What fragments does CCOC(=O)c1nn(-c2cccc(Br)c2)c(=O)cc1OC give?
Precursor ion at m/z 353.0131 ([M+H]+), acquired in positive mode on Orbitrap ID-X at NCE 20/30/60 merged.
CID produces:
strong (>30%): 172.9595 182.9551 324.9817 [C12H10BrN2O4+] 353.0130 [C14H14BrN2O4+]
medium (5-30%): 93.0569 94.0410 110.0233 [C5H4NO2+] 280.9922 [C11H10BrN2O2+] 306.9715 [C12H8BrN2O3+]
weak (<5%): 68.0127 68.9967 196.9707
